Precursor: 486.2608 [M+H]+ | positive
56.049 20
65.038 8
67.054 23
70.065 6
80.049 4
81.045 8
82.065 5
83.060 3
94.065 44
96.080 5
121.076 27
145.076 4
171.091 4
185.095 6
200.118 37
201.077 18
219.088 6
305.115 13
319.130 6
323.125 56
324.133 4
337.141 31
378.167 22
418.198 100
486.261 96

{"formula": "C27H31N7O2", "groups": "ketone; tertiary amine; pyridine; piperazine; pyrimidine; alkyne", "smiles": "C#CCN1CCN(c2ccc(Nc3ncc4c(C)c(C(C)=O)c(=O)n(C5CCCC5)c4n3)nc2)CC1", "name": "Palbociclib-propargyl", "instrument": "Orbitrap ID-X, MSn scans merged into one pseudo-MS2", "collision_energy": "stepped or merged NCE 20/40/45/60"}
